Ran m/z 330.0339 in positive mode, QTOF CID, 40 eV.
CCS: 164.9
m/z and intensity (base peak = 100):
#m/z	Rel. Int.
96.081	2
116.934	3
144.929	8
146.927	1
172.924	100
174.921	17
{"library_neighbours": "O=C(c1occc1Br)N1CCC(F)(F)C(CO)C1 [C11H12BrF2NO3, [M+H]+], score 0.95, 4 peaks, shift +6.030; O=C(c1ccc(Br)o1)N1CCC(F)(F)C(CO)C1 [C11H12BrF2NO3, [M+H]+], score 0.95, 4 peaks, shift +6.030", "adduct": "[M+H]+", "formula": "C13H16BrNO4", "fragments": "172.924 C5H2BrO2+; 144.929 C4H2BrO+; 116.934 C3H2Br+", "smiles": "O=C(O)CC1CCCN(C(=O)c2coc(Br)c2)CC1"}
